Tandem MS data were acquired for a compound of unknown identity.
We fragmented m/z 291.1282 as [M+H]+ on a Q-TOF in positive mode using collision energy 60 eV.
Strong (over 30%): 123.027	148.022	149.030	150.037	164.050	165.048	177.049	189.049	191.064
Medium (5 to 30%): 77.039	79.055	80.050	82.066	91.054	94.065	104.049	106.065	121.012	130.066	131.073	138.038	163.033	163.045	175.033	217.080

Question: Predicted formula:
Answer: C14H18N4OS
Question: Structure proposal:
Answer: Cc1cccc2nc(N3CCN(CC(N)=O)CC3)sc12
